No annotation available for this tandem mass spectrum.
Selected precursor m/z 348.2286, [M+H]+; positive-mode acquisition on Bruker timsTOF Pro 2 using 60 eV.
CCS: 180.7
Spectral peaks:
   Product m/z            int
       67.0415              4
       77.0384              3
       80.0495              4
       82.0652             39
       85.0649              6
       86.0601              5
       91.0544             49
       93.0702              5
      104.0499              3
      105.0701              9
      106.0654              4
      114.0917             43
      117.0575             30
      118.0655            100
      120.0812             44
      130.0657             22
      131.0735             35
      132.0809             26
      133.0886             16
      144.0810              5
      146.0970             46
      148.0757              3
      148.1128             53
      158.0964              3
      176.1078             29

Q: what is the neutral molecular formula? C19H29N3O3
Inferred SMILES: COCC1(C(=O)N(C)Cc2ccccc2N2CCOCC2)CCCN1
Compound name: 2-(methoxymethyl)-N-methyl-N-{[2-(morpholin-4-yl)phenyl]methyl}pyrrolidine-2-carboxamide
